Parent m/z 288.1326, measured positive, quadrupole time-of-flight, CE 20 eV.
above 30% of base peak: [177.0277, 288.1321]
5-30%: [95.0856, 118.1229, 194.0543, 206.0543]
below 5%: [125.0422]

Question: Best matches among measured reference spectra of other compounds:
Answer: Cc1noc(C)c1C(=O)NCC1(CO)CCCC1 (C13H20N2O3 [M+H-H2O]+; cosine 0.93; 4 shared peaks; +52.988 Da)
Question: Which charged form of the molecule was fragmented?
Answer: [M+H-CH3OH]+
Question: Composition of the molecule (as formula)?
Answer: C14H20F3N3O2
Question: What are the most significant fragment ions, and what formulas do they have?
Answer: 206.0543 C7H7F3N3O+; 194.0543 C6H7F3N3O+; 177.0277 C6H4F3N2O+; 95.0856 C7H11+
Question: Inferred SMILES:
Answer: n1cc(C(=O)NCC2(OC)CCCCC2)cn1CC(F)(F)F
